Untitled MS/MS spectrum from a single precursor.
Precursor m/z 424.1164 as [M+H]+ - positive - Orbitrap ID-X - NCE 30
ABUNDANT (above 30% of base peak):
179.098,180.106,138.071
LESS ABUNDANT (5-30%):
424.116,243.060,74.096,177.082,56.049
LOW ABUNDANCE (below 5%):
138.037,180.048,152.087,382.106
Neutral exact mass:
423.1087
Determine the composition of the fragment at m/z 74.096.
C4H12N+
What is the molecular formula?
C19H22FN3O3S2
Degree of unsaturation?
10
Notes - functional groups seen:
amide, aniline nitrogen, sulfonamide, benzene ring, piperazine, thiophene, aryl fluoride
Translate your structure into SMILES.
CC(=O)N1CCc2sc(S(=O)(=O)N3CCN(c4ccccc4F)CC3)cc2C1
Assigned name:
1-(2-{[4-(2-FLUOROPHENYL)PIPERAZIN-1-YL]SULFONYL}-4H,5H,6H,7H-THIENO[3,2-C]PYRIDIN-5-YL)ETHAN-1-ONE
